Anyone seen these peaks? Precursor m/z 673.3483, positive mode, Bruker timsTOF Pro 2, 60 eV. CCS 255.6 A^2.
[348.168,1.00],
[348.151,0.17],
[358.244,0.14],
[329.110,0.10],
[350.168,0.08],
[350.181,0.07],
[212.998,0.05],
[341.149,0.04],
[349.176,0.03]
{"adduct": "[2M+Na]+", "neutral_mass": "325.1790", "formula": "C19H23N3O2", "fragments": "348.168 C19H23N3NaO2+", "groups": "amide; benzene ring; pyrazole", "smiles": "CCn1cc(C2OCCC2NC(=O)c2cccc3c2CCC3)cn1"}
